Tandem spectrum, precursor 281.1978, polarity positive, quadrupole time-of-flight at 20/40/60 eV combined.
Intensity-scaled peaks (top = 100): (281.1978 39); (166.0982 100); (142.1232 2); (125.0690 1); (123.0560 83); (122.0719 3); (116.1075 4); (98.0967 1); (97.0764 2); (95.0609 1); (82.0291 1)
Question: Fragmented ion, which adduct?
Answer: [M+H]+
Question: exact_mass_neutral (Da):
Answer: 280.1899
Question: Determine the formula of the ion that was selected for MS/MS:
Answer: C14H25N4O2+
Question: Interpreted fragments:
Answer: 166.0982 C8H12N3O+; 123.0560 C6H7N2O+; 122.0719 C6H8N3+; 116.1075 C6H14NO+
Question: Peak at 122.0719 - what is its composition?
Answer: C6H8N3+
Question: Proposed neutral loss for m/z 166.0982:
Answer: C6H13NO
Question: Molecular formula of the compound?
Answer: C14H24N4O2
Question: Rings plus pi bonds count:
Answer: 5
Question: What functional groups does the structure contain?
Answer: amide; tertiary amine; morpholine; pyrazole
Question: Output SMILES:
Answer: O1C(C)CN(CCNC(=O)c2cc(C)nn2C)CC1C
